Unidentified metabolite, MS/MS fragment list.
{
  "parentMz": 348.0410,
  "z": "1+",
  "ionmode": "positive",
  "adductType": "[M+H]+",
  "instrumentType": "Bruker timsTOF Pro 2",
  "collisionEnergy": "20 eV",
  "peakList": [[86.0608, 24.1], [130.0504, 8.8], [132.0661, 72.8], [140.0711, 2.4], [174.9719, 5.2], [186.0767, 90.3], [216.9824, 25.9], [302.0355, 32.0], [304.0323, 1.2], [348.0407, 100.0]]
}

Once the [M+H]+ adduct is accounted for, M = 348.0410 - 1.0073 = 347.0337 Da.
Accurate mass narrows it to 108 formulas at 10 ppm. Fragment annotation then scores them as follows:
C7H14ClF4N3O4S +2.2 ppm, 86%
C14H15Cl2NO5 +2.9 ppm, 90%
C13H15ClNO6P +3.4 ppm, 90%
Tie-break: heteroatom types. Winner C14H15Cl2NO5 (+2.9 ppm, RDBE 7); runner-up C13H15ClNO6P needs more element kinds.
MS2 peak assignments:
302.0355 C13H14Cl2NO3+, loss of formic acid (or H2O + CO) (CH2O2)
216.9824 C9H7Cl2O2+, loss of C5H9NO3
186.0767 C8H12NO4+, loss of C6H4Cl2O
132.0661 C5H10NO3+, loss of C9H6Cl2O2
86.0608 C4H8NO+, loss of C10H8Cl2O4
Cleaved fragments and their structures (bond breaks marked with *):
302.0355 *C1CN(C(=O)CCOc2cccc(Cl)c2Cl)CCO1
216.9824 *C(=O)CCOc1cccc(Cl)c1Cl
186.0767 *CCC(=O)N1CCOC(C(=O)O)C1
132.0661 *N1CCOC(C(=O)O)C1
It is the C14H15Cl2NO5 compound drawn as O=C(O)C1CN(C(=O)CCOc2cccc(Cl)c2Cl)CCO1.
